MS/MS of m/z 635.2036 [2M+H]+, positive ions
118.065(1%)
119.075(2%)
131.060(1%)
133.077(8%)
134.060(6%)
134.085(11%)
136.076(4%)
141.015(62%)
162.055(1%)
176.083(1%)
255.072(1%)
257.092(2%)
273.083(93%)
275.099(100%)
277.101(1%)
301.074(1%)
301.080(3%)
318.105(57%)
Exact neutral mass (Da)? 317.0976. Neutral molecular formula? C16H13F2N3O2. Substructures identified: amide; urea; benzene ring; aryl fluoride. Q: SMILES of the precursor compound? NC(=O)N1CCc2cc(NC(=O)c3ccc(F)c(F)c3)ccc21. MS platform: Bruker timsTOF Pro 2. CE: 60 eV. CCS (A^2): 242.8.
